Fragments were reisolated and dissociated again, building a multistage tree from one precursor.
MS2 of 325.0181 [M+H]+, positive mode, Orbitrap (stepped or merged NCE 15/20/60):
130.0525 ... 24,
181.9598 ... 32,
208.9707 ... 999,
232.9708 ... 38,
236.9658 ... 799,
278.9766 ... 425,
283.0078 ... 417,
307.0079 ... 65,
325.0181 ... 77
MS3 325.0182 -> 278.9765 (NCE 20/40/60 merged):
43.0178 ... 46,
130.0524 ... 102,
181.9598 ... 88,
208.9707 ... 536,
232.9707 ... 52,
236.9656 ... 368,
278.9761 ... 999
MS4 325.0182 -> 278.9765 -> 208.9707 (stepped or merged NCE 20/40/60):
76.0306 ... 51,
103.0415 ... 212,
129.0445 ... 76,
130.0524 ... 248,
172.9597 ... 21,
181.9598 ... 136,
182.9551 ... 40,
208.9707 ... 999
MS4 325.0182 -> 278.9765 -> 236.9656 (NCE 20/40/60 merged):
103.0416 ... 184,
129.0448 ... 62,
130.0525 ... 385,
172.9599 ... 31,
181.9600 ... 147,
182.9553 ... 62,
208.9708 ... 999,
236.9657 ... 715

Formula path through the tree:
C13H14BrN2O3+ -(C2H6O)-> C11H8BrN2O2+ -(C3H2O2)-> C8H6BrN2+
C13H14BrN2O3+ -(C2H6O)-> C11H8BrN2O2+ -(C2H2O)-> C9H6BrN2O+
FORMULA: C13H13BrN2O3
SMILES: CCOC(=O)c1[nH]c2ccc(Br)cc2c1NC(C)=O
